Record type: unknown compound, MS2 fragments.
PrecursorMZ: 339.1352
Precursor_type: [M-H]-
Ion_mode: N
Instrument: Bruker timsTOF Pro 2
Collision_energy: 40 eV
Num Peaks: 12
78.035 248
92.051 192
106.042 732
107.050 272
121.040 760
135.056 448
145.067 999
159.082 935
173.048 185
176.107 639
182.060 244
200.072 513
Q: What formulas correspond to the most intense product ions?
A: 200.072 C12H10NO2-, 176.107 C11H14NO-, 159.082 C11H11O-, 145.067 C10H9O-, 135.056 C7H7N2O-, 121.040 C6H5N2O-, 107.050 C7H7O-, 106.042 C7H6O-
Q: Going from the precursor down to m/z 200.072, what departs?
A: C7H9NO2
Q: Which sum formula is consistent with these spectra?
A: C19H20N2O4
Q: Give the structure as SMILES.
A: COc1ccccc1CC1CCCN1C(=O)c1cccc(C(=O)O)n1
